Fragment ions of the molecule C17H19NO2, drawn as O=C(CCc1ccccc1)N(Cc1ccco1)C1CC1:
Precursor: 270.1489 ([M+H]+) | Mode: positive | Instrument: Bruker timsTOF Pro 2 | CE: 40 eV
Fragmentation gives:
strong (>30%): 81.034
medium (5-30%): 105.070 70.065
weak (<5%): 91.055
Ion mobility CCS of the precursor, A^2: 159.3
